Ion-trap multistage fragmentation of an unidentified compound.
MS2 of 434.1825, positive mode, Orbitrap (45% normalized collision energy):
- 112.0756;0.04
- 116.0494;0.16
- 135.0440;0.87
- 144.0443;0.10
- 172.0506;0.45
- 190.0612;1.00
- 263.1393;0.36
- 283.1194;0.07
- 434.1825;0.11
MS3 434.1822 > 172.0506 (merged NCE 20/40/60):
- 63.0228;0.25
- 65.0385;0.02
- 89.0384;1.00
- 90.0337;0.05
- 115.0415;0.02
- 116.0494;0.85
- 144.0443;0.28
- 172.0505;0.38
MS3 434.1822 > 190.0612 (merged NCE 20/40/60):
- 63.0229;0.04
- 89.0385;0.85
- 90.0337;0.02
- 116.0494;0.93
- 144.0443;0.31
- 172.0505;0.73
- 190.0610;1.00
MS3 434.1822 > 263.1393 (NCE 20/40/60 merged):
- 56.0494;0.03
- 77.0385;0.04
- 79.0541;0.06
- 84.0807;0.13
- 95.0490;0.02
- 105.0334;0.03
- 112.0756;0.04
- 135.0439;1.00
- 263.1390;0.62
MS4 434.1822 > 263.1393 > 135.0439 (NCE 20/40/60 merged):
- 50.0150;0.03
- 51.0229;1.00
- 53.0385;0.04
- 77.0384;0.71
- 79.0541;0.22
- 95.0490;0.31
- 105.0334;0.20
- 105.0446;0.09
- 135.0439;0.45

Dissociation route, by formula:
C23H24N5O4+ -(C14H18N2O3)-> C9H6N3O+
C23H24N5O4+ -(C9H5N3O)-> C14H19N2O3+ -(C6H12N2O)-> C8H7O2+
Question: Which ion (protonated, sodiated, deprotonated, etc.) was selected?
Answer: [M+H]+
Question: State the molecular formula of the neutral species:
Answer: C23H23N5O4
Question: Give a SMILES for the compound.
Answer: O=C(NCc1ccc2c(c1)OCO2)C1CCCN(C(=O)c2cc(-c3ccncc3)n[nH]2)C1
Question: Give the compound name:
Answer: N-[(2H-1,3-BENZODIOXOL-5-YL)METHYL]-1-[5-(PYRIDIN-4-YL)-1H-PYRAZOLE-3-CARBONYL]PIPERIDINE-3-CARBOXAMIDE
